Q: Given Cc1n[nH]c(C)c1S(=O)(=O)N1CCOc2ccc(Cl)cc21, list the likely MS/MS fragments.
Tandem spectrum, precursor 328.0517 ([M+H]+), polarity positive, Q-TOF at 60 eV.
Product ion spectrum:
mz | int
:--- | :---
96.0683 | 100
95.0604 | 70
154.0059 | 63
126.9947 | 12
81.0445 | 11
98.9993 | 8
168.0207 | 7
169.0284 | 7
134.0603 | 7
105.0575 | 7
104.0493 | 5
140.0264 | 5
106.0633 | 4
161.0383 | 4
144.0357 | 3
